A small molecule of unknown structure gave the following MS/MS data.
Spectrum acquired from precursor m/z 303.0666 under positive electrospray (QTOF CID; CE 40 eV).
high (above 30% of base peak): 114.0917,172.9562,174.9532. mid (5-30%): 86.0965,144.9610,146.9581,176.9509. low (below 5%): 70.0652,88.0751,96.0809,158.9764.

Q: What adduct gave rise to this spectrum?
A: [M+H]+
Q: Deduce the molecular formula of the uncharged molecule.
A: C13H16Cl2N2O2
Q: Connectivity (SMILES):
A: CN1CCOC(CNC(=O)c2ccc(Cl)cc2Cl)C1
Q: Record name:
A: 2,4-dichloro-N-[(4-methylmorpholin-2-yl)methyl]benzamide
